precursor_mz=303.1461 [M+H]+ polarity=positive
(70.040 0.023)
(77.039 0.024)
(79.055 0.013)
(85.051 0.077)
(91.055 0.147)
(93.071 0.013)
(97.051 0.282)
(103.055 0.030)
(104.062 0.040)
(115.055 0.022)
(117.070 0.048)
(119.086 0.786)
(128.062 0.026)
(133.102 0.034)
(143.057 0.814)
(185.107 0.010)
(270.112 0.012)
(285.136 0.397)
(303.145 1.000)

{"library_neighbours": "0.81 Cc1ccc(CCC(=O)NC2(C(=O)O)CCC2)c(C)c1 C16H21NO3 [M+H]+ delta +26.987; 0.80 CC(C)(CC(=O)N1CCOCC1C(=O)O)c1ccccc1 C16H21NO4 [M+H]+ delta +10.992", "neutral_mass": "302.1379", "candidate_formulas": "C15H18N4O3 (+3.1 ppm), C9H19N8O2P (+6.5 ppm), C15H21ClF2N2 (+8.9 ppm); 32 CHNOPSFCl formulas within 10 ppm", "formula": "C15H18N4O3", "fragments": "285.136 C15H17N4O2+; 143.057 C4H7N4O2+; 119.086 C9H11+; 117.070 C9H9+; 104.062 C8H8+; 97.051 C3H5N4+; 91.055 C7H7+; 85.051 C2H5N4+", "diagnostic_ions": "91.055 = benzyl/tropylium; 77.039 = phenyl", "groups": "carboxylic acid; amide; benzene ring", "smiles": "Cc1ccc(CCC(=O)Nc2ncn(CC(=O)O)n2)c(C)c1", "name": "2-{3-[3-(2,4-dimethylphenyl)propanamido]-1H-1,2,4-triazol-1-yl}acetic acid", "instrument": "Bruker timsTOF Pro 2", "collision_energy": "stepped 20/40/60 eV"}
